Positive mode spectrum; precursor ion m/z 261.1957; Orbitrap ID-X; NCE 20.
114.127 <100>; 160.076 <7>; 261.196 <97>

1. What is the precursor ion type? [M+H]+
2. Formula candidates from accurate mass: C16H24N2O (-1.7 ppm), C9H21FN8 (+4.2 ppm)
3. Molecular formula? C16H24N2O
4. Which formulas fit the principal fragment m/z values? 160.076 C10H10NO+, 114.127 C7H16N+
5. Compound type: Indoles and derivatives / Indolines
6. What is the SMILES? C(Cc1cccc2c1CC(=O)N2)N(CCC)CCC
7. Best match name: ropinirole
